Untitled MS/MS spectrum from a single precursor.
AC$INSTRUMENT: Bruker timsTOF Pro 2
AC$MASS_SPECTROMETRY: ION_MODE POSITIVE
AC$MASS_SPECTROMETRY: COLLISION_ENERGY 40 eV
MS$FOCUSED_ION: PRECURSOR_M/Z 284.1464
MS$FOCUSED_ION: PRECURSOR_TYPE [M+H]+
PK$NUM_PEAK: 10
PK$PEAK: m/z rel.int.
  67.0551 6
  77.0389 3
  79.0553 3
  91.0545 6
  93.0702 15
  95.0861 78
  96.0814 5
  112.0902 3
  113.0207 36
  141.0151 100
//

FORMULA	C15H19F2NO2
SMILES	COC1C(C)C(NC(=O)c2cc(F)cc(F)c2)C1(C)C
